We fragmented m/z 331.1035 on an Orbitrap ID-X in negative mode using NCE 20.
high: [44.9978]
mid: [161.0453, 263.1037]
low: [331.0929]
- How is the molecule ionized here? [M+HCOO]-
- Calc. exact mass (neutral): 286.1053
- What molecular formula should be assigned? C13H18O7
- Biosynthetic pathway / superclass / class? Shikimates and Phenylpropanoids / Phenylpropanoids (C6-C3) / Cinnamic acids and derivatives
- Write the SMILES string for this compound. COc1ccc(OC2OC(CO)C(O)C(O)C2O)cc1
- Annotated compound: Methylarbutin
- Isolated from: Arctostaphylos uva-ursi
